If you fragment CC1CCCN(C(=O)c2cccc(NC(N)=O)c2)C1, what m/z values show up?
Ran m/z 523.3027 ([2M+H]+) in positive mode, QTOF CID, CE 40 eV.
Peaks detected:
strong (>30%): 262.156
medium (5-30%): 163.051 245.129
CCS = 223.2
